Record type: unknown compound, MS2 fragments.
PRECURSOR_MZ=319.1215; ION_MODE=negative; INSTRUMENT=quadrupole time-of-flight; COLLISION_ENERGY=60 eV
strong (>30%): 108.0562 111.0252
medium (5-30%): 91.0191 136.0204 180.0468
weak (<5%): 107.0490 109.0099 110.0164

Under [M-H]-, neutral M equals 319.1215 + 1.0073 = 320.1288 Da.
Of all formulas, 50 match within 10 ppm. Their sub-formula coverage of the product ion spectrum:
C15H17FN4O3 +1.0 ppm, 100%
C11H16N10S +2.4 ppm, 100%
C18H16N4O2 +4.5 ppm, 100%
C13H17ClN8 +7.2 ppm, 100%
C15H17FN4O3 and C11H16N10S explain the fragments about equally well. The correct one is C15H17FN4O3 (+1.0 ppm, RDBE 9).
Which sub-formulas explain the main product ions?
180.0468 C9H7FNO2-, loss of C6H9N3O
136.0204 C7H3FNO-, loss of C8H13N3O2
111.0252 C6H4FO-, loss of C9H12N4O2
109.0099 C6H2FO-, loss of C9H14N4O2
108.0562 C5H6N3-, loss of C10H10FNO3
107.0490 C7H7O-, loss of C8H9FN4O2
91.0191 C6H3O-, loss of C9H13FN4O2
ID: COc1ccc(F)cc1C(=O)NCC1CCC(c2ncn[nH]2)O1  FORMULA: C15H17FN4O3
Any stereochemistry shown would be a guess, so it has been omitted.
